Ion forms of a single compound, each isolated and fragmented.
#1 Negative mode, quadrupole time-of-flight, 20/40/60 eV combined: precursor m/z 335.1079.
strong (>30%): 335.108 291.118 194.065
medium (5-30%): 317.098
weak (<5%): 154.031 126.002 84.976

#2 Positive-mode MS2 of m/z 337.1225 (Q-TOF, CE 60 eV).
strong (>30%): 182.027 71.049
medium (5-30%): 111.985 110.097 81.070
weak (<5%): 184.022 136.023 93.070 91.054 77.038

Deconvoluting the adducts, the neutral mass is 336.1152 from 335.1079 as [M-H]-; 336.1152 from 337.1225 as [M+H]+.
Formula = C16H20N2O4S
Fragments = from the [M-H]- precursor, 317.098 C16H17N2O3S-, 291.118 C15H19N2O2S-
Name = 2-[2-(oxolan-2-yl)-1,3-thiazole-4-carbonyl]-octahydrocyclopenta[c]pyrrole-1-carboxylic acid
Smiles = O=C(O)C1C2CCCC2CN1C(=O)c1csc(C2CCCO2)n1
